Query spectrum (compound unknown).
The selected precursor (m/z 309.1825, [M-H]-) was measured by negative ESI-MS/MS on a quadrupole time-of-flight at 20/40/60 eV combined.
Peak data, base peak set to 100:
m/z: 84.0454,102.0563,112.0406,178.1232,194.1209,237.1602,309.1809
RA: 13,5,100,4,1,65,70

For [M-H]- the neutral molecule weighs 309.1825 + 1.0073 = 310.1898.
Note: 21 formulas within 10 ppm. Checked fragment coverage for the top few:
C9H26N8O2S -0.5 ppm, 63%
C16H26N2O4 +1.7 ppm, 100%
C10H27N6O3P +5.0 ppm, 100%
C14H23FN6O -6.3 ppm, 100%
C9H23FN8O3 +6.6 ppm, 100%
Candidate C16H26N2O4 preferred (+1.7 ppm, RDBE 5); candidates such as C10H27N6O3P achieve the same coverage only with more heteroatom kinds.
Main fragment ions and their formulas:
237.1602 C13H21N2O2-, loss of C3H4O2
178.1232 C11H16NO-, loss of C5H9NO3
112.0406 C5H6NO2-, loss of C11H19NO2
102.0563 C4H8NO2-, loss of C12H17NO2
84.0454 C4H6NO-, loss of C12H19NO3
Observed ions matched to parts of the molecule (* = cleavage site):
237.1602 *N(C)C(=O)C1CC(=O)N(C2CCC(C)CC2)C1
178.1232 *C1CC(=O)N(C2CCC(C)CC2)C1
102.0563 *N(C)CCC(=O)O
Formula C16H26N2O4 - structure CC1CCC(N2CC(C(=O)N(C)CCC(=O)O)CC2=O)CC1.
